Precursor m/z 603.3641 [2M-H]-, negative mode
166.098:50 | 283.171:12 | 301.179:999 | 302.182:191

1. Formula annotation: C15H22N6O
2. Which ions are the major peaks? 301.179 C15H21N6O-; 166.098 C8H12N3O-
3. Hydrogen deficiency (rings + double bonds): 8
4. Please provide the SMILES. Cc1nnc2n1CC(NC(=O)c1cc(CC(C)C)n[nH]1)CC2
5. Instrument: Bruker timsTOF Pro 2
6. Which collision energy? 40 eV
7. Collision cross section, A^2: 254.8
